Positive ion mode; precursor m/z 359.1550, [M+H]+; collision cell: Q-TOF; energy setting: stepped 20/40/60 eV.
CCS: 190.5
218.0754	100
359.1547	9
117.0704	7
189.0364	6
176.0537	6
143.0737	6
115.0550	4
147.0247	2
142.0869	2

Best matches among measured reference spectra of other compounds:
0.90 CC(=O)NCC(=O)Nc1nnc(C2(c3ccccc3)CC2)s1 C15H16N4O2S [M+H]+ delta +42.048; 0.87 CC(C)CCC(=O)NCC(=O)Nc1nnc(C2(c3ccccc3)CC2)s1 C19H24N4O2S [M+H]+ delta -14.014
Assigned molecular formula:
C18H22N4O2S
Rings/DBs:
10
Proposed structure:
CC(C)(C)C(=O)NCC(=O)Nc1nnc(C2(c3ccccc3)CC2)s1
